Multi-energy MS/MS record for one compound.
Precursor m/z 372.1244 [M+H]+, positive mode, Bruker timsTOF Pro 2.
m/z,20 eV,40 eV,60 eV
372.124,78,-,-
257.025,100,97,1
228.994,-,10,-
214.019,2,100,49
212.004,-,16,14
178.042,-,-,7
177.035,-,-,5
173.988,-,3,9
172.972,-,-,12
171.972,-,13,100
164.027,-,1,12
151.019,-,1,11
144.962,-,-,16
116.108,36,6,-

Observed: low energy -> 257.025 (C11H11Cl2N2O+) base peak; high energy -> 171.972 (C7H4Cl2N+) base peak.
1. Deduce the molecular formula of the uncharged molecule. C17H23Cl2N3O2
2. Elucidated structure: CC(C)(O)C1CN(C(=O)NC2CCN(c3ccc(Cl)cc3Cl)C2)C1
3. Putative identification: N-[1-(2,4-dichlorophenyl)pyrrolidin-3-yl]-3-(2-hydroxypropan-2-yl)azetidine-1-carboxamide
